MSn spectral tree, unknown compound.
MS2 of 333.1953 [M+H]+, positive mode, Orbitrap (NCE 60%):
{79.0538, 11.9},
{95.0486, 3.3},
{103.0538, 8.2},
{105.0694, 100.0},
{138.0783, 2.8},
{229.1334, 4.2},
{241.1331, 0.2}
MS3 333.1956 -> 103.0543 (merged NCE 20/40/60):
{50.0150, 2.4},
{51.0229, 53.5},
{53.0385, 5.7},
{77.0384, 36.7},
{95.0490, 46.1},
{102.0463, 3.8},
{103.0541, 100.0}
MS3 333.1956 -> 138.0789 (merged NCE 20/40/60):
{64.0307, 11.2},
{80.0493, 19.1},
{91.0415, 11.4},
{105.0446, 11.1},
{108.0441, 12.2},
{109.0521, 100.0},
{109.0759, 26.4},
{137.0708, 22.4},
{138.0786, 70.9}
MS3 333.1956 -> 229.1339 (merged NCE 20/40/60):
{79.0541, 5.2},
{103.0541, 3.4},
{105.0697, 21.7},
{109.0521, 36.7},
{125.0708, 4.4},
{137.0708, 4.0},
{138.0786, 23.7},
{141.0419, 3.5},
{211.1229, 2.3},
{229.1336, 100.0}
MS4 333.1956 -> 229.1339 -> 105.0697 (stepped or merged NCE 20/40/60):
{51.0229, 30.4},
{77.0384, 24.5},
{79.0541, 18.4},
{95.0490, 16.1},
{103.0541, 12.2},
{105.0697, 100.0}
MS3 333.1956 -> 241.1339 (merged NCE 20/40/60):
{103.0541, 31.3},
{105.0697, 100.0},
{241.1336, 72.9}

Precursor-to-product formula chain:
C22H25N2O+ -(C14H18N2O)-> C8H7+
C22H25N2O+ -(C15H15)-> C7H10N2O+
C22H25N2O+ -(C8H8)-> C14H17N2O+ -(C6H8N2O)-> C8H9+
C22H25N2O+ -(C7H8)-> C15H17N2O+
Question: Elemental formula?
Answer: C22H24N2O
Question: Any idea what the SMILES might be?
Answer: c1cccc(CCNc2cc(C)n(CCc3ccccc3)c(=O)c2)c1
